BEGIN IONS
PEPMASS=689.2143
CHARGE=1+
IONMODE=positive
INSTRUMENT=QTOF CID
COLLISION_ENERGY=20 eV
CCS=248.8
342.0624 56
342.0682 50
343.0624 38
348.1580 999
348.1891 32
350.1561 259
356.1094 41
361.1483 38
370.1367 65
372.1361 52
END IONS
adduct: [2M+Na]+
formula: C16H16FN3O4
